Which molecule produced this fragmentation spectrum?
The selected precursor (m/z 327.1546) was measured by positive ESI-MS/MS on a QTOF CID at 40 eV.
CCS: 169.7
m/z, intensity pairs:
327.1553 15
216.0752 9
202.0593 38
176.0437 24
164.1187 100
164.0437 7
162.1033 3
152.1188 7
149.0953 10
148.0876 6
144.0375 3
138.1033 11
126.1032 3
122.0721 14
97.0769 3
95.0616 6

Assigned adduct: [M+H]+. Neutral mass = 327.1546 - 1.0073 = 326.1473 Da.
Taking C14H17F3N6 from the 44 candidates at 10 ppm (+2.0 ppm error, RDBE 8).
Consistent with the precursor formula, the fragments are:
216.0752 C9H9F3N3+, loss of C5H9N3
202.0593 C8H7F3N3+, loss of C6H11N3
176.0437 C6H5F3N3+, loss of C8H13N3
164.1187 C9H14N3+, loss of C5H4F3N3
152.1188 C8H14N3+, loss of C6H4F3N3
138.1033 C7H12N3+, loss of C7H6F3N3
122.0721 C6H8N3+, loss of C8H10F3N3
Pieces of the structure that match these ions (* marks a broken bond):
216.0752 *CCC(C*)Nc1nccc(C(F)(F)F)n1
176.0437 *C(*)Nc1nccc(C(F)(F)F)n1
164.1187 *C1CCc2nnc(C(C)C)n2C1
152.1188 *CCc1nnc(C(C)C)n1C*
The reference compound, C(F)(F)(F)c1ccnc(NC2CCc3nnc(C(C)C)n3C2)n1, has the formula C14H17F3N6.
